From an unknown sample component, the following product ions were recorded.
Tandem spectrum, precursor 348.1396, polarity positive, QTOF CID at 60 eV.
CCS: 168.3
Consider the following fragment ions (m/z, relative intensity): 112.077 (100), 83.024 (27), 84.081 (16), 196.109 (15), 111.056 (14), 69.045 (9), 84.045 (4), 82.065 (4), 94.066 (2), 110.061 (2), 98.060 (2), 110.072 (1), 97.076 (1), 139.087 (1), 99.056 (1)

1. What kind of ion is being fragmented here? [M+H]+
2. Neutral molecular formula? C12H16F3N7O2
3. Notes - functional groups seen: tertiary amine, morpholine, trifluoromethyl
4. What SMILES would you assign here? Cc1noc(C2CN(Cc3nnnn3CC(F)(F)F)CC(C)O2)n1
